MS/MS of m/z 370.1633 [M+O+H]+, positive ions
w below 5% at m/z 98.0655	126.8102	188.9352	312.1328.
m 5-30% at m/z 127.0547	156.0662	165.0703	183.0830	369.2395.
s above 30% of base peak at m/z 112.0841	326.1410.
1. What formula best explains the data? C21H23NO4
2. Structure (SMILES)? CCOc1ccc(CC(=O)N2CCC(C(=O)O)(c3ccccc3)C2)cc1
3. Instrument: Bruker timsTOF Pro 2
4. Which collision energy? stepped 20/40/60 eV
5. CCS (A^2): 196.7
